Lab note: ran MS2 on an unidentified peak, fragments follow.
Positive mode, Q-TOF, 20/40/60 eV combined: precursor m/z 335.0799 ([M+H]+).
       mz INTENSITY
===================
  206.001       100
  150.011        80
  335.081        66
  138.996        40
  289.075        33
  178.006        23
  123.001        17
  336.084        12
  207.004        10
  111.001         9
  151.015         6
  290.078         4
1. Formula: C16H15ClN2O4
2. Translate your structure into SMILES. CC1(C(=O)O)CCN(C(=O)c2ncoc2-c2ccccc2Cl)C1
